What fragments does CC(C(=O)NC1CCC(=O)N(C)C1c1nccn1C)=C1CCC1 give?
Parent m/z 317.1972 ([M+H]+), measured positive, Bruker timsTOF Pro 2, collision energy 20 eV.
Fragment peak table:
81.0699;5 = C6H9+,
83.0604;5 = C4H7N2+,
109.0652;29 = C7H9O+,
178.0979;4 = C9H12N3O+,
179.0818;3 = C9H11N2O2+,
191.1297;14 = C10H15N4+,
192.1138;29 = C10H14N3O+,
209.1402;16 = C10H17N4O+,
235.1446;7 = C13H19N2O2+,
286.1551;6 = C16H20N3O2+,
299.1868;8 = C17H23N4O+,
317.1980;100 = C17H25N4O2+
